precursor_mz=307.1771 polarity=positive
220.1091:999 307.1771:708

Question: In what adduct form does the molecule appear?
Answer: [M+H]+
Question: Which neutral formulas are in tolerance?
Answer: C15H22N4O3 (+2.1 ppm), C13H24F2N4S (+2.8 ppm), C15H30O2S2 (+3.6 ppm), C10H23ClN8O (+4.9 ppm), C9H23N8O2P (+5.4 ppm); 15 CHNOPSFCl formulas within 10 ppm
Question: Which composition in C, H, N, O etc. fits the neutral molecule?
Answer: C15H22N4O3
Question: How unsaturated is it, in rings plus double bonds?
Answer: 7
Question: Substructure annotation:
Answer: urea; pyridine; morpholine
Question: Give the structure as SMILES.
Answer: Cc1nc(N2CCOCC2)ccc1NC(=O)N1CCOCC1
Question: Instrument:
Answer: Bruker timsTOF Pro 2
Question: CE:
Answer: 20 eV
Question: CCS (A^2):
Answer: 180.1
